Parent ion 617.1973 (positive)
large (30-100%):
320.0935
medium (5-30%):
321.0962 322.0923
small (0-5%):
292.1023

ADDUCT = [2M+Na]+
NEUTRAL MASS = 297.1035
FORMULA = C14H19NO4S
FRAGMENTS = 320.0935 C14H19NNaO4S+
INSTRUMENT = Bruker timsTOF Pro 2
COLLISION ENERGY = 40 eV
CCS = 236.6
